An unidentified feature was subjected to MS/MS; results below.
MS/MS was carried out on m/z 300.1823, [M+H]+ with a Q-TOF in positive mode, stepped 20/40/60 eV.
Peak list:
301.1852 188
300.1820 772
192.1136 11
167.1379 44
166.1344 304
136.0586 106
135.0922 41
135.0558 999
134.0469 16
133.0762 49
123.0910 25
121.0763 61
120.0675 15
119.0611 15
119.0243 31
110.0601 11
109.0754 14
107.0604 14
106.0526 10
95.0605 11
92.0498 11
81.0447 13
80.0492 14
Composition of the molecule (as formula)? C16H21N5O
Give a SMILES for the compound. Cc1cc(NC(=O)N(C)CC2CCc3nccn3C2)ccn1
